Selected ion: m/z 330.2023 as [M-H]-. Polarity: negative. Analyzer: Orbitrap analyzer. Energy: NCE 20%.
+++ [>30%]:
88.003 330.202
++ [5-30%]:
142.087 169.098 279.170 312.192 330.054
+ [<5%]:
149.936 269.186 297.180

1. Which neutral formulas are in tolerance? C15H29N3O5 (-3.5 ppm), C11H25F4N7 (-3.6 ppm), C13H28F3N3O3 (+3.9 ppm), C19H29N3S (+4.1 ppm); 8 CHNOPSFCl formulas within 5 ppm
2. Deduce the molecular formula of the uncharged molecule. C15H29N3O5
3. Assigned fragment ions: 312.192 C15H26N3O4-, 297.180 C15H25N2O4-, 279.170 C15H23N2O3-, 269.186 C14H25N2O3-, 169.098 C8H13N2O2-, 142.087 C7H12NO2-, 88.003 C2H2NO3-
4. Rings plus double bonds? 3
5. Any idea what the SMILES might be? CNC(=O)C(NC(=O)C(CC(C)C)C(O)C(=O)NO)C(C)(C)C
6. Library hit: Marimastat
